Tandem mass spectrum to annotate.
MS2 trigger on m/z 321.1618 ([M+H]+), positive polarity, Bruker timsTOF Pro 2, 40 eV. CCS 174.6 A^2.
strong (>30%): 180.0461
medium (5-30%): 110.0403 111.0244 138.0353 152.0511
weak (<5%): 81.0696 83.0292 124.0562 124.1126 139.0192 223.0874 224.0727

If [M+H]+ is correct, the neutral compound is 321.1618 - 1.0073 = 320.1545 Da.
Entry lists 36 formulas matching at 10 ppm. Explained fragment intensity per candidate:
C10H21FN8OS +0.7 ppm, 100%
C17H21FN2O3 +2.8 ppm, 100%
C13H20N8S +4.2 ppm, 91%
C12H22ClFN6O +5.5 ppm, 91%
C20H20N2O2 +6.4 ppm, 91%
Equal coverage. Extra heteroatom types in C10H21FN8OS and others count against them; C17H21FN2O3 stands (+2.8 ppm, RDBE 8).
Product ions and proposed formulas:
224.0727 C11H11FNO3+, loss of C6H11N
180.0461 C9H7FNO2+, loss of C8H15NO
152.0511 C8H7FNO+, loss of C9H15NO2
138.0353 C7H5FNO+, loss of C10H17NO2
110.0403 C6H5FN+, loss of C11H17NO3
The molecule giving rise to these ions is CC(=O)Nc1ccc(F)c(C(=O)N2CCOC3CCCCC32)c1 (C17H21FN2O3).
